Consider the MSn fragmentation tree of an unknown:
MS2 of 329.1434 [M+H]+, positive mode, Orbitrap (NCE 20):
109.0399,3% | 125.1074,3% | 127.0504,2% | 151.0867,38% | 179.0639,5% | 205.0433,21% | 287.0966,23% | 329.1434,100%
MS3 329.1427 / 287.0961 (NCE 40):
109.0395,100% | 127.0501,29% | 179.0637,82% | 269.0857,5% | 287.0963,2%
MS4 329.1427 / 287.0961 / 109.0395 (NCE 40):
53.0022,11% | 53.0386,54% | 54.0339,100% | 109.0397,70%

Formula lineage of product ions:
C17H21N4OS+, minus C3H6 gives C14H15N4OS+, minus C9H10N2S gives C5H5N2O+
Write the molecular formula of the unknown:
C17H20N4OS
Annotation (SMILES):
c1(NC(=O)c2cc(C)nn2C(C)C)nc2c(C)ccc(C)c2s1
